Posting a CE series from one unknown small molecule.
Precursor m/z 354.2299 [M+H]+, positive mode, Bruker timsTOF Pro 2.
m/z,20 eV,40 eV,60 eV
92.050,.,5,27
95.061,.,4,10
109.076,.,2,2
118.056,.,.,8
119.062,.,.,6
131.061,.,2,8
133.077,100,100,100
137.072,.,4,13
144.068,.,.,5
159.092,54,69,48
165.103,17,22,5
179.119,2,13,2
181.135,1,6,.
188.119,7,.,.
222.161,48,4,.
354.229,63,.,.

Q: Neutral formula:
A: C20H27N5O
Q: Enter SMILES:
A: CC(NCC1CCCOC1c1ccnn1C)c1nc2ccccc2n1C
Q: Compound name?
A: [1-(1-methyl-1H-1,3-benzodiazol-2-yl)ethyl]({[(2R,3S)-2-(1-methyl-1H-pyrazol-5-yl)oxan-3-yl]methyl})amine
